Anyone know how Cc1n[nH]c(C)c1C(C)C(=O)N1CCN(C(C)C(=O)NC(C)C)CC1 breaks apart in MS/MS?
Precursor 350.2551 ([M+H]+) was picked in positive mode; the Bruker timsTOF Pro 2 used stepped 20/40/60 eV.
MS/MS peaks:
strong (>30%): 123.0922 [C7H11N2+] 263.1870 [C14H23N4O+] 350.2554 [C18H32N5O2+]
medium (5-30%): 113.1077 [C6H13N2+] 200.1762 [C10H22N3O+]
Ion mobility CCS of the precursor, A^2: 187.8
